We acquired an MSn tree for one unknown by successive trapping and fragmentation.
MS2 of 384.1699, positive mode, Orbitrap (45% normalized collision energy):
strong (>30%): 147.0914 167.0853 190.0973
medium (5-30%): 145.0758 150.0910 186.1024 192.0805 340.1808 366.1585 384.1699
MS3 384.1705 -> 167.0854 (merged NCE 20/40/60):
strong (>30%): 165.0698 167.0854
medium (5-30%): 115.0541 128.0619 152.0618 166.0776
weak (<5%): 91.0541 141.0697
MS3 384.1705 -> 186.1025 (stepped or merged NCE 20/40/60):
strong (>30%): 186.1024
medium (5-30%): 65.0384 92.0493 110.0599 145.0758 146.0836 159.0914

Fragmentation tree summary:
C24H22N3O2+ -(C11H11N3O2)-> C13H11+
C24H22N3O2+ -(C13H10O2)-> C11H12N3+
adduct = [M+H]+
formula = C24H21N3O2
smiles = Cc1nc2cccc(C)n2c(=O)c1NC(=O)Cc1ccc(-c2ccccc2)cc1
